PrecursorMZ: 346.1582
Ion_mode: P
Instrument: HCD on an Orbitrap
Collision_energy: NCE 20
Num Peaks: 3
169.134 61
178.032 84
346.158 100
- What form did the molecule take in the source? [M+H]+
- Anyone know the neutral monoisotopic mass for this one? 345.1511
- Formula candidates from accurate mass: C18H23N3O2S (-0.5 ppm), C20H24ClNO2 (+4.0 ppm), C13H18F3N7O (-4.5 ppm); 27 CHNOPSFCl formulas within 5 ppm
- From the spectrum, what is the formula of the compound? C18H23N3O2S
- Formula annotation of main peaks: 178.032 C9H8NOS+, 169.134 C9H17N2O+
- In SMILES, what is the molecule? Cc1oc(-c2ccsc2)nc1CN1CCC(N2CCCC2=O)CC1
